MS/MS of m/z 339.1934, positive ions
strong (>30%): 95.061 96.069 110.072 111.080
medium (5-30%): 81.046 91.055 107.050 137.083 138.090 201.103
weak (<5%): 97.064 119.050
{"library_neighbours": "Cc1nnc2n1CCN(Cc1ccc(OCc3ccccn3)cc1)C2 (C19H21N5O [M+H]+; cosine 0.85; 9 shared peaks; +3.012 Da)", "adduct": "[M+H]+", "neutral_mass": "338.1855", "candidate_formulas": "C18H22N6O (+1.8 ppm), C10H23F5N6O (+2.3 ppm), C12H24F2N6O3 (-4.9 ppm), C13H28FN4O3P (-6.5 ppm), C11H27N6O4P (+8.8 ppm); 36 CHNOPSFCl formulas within 10 ppm", "formula": "C18H22N6O", "fragments": "137.083 C6H9N4+, 110.072 C5H8N3+, 96.069 C5H8N2+, 95.061 C5H7N2+, 81.046 C4H5N2+", "smiles": "Cc1nnc2n1CCN(Cc1ccc(OCc3nccn3C)cc1)C2", "instrument": "Bruker timsTOF Pro 2", "collision_energy": "60 eV", "ccs": "169.8"}
